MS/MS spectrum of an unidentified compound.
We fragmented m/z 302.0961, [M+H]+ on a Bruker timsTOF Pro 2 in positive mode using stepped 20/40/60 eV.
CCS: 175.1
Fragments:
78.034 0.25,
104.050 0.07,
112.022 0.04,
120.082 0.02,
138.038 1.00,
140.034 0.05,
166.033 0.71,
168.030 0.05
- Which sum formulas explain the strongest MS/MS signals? 166.033 C8H8NOS+; 138.038 C7H8NS+; 78.034 C5H4N+
- Composition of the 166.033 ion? C8H8NOS+
- Anyone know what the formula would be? C15H15N3O2S
- IHD? 10
- SMILES: CC(Sc1ccccn1)C(=O)Nc1ccc(C(N)=O)cc1
- What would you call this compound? 4-[2-(pyridin-2-ylsulfanyl)propanamido]benzamide
